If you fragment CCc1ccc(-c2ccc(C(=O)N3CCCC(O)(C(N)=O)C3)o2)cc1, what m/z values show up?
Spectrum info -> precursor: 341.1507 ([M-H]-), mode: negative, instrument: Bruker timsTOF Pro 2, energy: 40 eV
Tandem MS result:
mz = [125.071,147.082,163.063,171.081,197.060,197.067,278.118,296.129]
rel_int = [15,10,25,48,46,12,30,100]
